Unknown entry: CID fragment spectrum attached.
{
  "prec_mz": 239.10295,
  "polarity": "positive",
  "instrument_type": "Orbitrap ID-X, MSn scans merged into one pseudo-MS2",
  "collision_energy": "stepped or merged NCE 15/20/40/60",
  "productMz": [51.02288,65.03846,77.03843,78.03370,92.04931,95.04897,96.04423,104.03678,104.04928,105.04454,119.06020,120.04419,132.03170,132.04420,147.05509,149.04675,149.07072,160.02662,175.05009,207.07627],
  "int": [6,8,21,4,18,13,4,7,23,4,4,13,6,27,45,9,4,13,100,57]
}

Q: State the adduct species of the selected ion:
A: [M+H]+
Q: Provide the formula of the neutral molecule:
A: C11H14N2O4
Q: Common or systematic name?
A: Obtucarbamate A
Q: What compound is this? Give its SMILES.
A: COC(=O)Nc1ccc(C)c(NC(=O)OC)c1
